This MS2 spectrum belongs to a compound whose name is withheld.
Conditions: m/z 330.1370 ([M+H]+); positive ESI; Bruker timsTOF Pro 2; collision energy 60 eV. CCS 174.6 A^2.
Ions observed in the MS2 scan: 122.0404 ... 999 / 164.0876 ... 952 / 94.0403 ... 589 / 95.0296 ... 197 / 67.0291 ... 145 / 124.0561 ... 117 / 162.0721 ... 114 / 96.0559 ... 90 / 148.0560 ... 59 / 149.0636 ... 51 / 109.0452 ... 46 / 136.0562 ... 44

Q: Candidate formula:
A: C16H16FN5O2
Q: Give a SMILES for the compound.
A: Nc1nccnc1C(=O)NC1CCCN(c2ccccc2F)C1=O
